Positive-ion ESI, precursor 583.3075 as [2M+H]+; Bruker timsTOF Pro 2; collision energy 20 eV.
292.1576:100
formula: C14H18FN5O
rdbe: 8
